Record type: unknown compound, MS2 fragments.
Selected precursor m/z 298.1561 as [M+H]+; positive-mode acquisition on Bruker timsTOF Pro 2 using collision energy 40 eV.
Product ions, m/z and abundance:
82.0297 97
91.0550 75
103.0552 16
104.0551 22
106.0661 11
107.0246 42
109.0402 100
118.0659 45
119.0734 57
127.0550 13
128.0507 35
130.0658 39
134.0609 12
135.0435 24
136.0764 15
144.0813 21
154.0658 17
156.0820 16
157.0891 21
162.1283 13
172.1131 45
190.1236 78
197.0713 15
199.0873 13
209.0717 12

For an [M+H]+ ion, the uncharged species has mass 298.1561 - 1.0073 = 297.1488 Da.
Q: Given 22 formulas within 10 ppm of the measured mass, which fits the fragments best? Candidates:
C14H20FN3O3 -0.2 ppm, 83%
C17H19N3O2 +3.7 ppm, 97%
C14H23N3O2S -7.7 ppm, 83%
C10H16FN9O +8.9 ppm, 97%
Result: C17H19N3O2 (+3.7 ppm, RDBE 10). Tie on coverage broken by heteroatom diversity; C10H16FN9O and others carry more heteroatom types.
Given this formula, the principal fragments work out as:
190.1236 C12H16NO+, loss of C5H4N2O
172.1131 C12H14N+, loss of C5H6N2O2
119.0734 C8H9N+, loss of C9H11N2O2
118.0659 C8H8N+, loss of C9H12N2O2
109.0402 C5H5N2O+, loss of C12H15NO
91.0550 C7H7+, loss of C10H13N3O2; benzyl/tropylium
82.0297 C4H4NO+, loss of C13H16N2O
Substructure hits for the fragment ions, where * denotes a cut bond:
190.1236 *N1CC(c2ccccc2)OCC1(C)C
109.0402 *C(=O)c1cncnc1
91.0550 *C(*)c1ccccc1
The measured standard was 5,5-dimethyl-2-phenyl-4-(pyrimidine-5-carbonyl)morpholine (C17H19N3O2), SMILES C1(C)(C)COC(c2ccccc2)CN1C(=O)c1cncnc1.
